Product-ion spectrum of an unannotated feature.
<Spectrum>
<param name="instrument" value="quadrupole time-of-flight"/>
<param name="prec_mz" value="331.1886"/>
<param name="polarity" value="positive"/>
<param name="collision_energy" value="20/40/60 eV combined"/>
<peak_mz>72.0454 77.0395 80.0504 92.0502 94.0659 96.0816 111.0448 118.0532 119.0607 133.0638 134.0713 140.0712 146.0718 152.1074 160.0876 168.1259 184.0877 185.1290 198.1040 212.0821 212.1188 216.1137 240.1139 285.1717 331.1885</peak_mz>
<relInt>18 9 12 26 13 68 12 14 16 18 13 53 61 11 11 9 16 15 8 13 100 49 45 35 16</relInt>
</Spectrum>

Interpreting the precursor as [M+H]+ gives M = 331.1886 - 1.0073, i.e. 330.1813 Da.
Exam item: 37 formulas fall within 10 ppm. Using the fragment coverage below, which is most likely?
C16H22N6O2 +2.7 ppm, 100%
C11H20F2N10 -8.2 ppm, 82%
C21H22N4 -9.5 ppm, 61%
Alternative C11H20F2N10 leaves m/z 140.0712 unexplained; C16H22N6O2 annotates it as C7H10NO2+.
Final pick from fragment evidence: C16H22N6O2, at +2.7 ppm, RDBE 9.
Breaking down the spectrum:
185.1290 C9H17N2O2+, loss of C7H6N4
140.0712 C7H10NO2+, loss of C9H13N5
111.0448 C6H7O2+, loss of C10H16N6
96.0816 C6H10N+, loss of C10H13N5O2
94.0659 C6H8N+, loss of C10H15N5O2
92.0502 C6H6N+, loss of C10H17N5O2
72.0454 C3H6NO+, loss of C13H17N5O
Q: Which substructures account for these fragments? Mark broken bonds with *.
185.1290 *N1CCCC(O)(CC(=O)N(C)C)C1
140.0712 *C(=O)CC1(O)CCCN(*)C1
72.0454 *C(=O)N(C)C
Taken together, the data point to CN(C)C(=O)CC1(O)CCCN(c2nnnn2-c2ccccc2)C1 (C16H22N6O2).
